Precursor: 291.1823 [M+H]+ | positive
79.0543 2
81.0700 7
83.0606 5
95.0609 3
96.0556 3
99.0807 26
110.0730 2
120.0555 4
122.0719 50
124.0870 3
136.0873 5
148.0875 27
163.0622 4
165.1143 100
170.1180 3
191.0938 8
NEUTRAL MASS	290.1743
FORMULA	C15H22N4O2
FRAGMENTS	191.0938 C9H11N4O+, 165.1143 C8H13N4+, 148.0875 C8H10N3+, 136.0873 C7H10N3+, 122.0719 C6H8N3+, 99.0807 C6H11O+, 83.0606 C4H7N2+, 81.0700 C6H9+
GROUPS	amide; piperazine
SMILES	CC1OCCCC1C(=O)N1CCN(c2cccnn2)CC1
INSTRUMENT	Bruker timsTOF Pro 2
COLLISION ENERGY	40 eV
CCS	165.0
